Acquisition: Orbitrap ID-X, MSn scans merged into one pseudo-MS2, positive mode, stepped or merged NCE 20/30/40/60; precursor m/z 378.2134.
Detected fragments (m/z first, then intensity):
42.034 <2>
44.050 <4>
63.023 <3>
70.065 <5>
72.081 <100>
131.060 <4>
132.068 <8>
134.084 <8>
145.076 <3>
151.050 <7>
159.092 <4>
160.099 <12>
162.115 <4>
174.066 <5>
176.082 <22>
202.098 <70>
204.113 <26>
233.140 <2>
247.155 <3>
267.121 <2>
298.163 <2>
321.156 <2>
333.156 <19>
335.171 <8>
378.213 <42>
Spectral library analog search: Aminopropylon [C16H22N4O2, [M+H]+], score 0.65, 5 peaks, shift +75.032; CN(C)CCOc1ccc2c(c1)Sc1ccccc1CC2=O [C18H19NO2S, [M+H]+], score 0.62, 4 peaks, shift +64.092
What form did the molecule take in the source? [M+H]+
Which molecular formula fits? C18H27N5O4
Groups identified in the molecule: ester; methoxy; tertiary amine; urea; pyridine; piperazine; morpholine
SMILES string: COC(=O)C1CN(C(=O)NCc2ccnc(N3CCN(C)CC3)c2)CCO1
